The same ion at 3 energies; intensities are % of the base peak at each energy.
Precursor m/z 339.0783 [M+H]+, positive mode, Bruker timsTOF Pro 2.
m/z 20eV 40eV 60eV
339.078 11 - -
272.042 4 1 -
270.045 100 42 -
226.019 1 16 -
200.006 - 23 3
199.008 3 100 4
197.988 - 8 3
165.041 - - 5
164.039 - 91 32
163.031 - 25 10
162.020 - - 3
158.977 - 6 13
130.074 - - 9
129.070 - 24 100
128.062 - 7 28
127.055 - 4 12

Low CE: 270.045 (C13H14Cl2NO+) most intense. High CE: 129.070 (C10H9+) most intense.
Question: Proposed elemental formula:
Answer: C15H16Cl2N4O
Question: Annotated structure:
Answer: CC1c2cc(Cl)c(Cl)cc2CCN1C(=O)CCn1ccnn1
